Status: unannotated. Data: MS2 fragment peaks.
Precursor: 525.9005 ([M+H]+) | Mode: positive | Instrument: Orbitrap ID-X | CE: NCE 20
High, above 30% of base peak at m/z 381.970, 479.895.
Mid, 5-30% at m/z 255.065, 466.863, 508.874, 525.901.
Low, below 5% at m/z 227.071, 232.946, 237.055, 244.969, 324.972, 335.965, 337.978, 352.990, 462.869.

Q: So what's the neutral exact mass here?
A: 524.8934
Q: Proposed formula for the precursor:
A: C15H14I2NO4+
Q: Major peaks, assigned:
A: 508.874 C15H11I2O4+; 479.895 C14H12I2NO2+; 462.869 C14H9I2O2+; 381.970 C15H11IO4+; 335.965 C14H9IO2+; 324.972 C13H10IO2+; 255.065 C15H11O4+; 232.946 C7H6IO+
Q: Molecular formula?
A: C15H13I2NO4
Q: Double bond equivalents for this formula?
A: 9
Q: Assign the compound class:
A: Organic acids and derivatives > Carboxylic acids and derivatives > Amino acids, peptides, and analogues
Q: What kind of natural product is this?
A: Amino acids and Peptides; Small peptides
Q: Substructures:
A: carboxylic acid; phenol; primary amine; benzene ring
Q: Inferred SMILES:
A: NC(Cc1ccc(Oc2ccc(O)c(I)c2)c(I)c1)C(=O)O
Q: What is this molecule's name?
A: 3,3'-Diiodo-L-thyronine
Q: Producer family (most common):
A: Hominidae
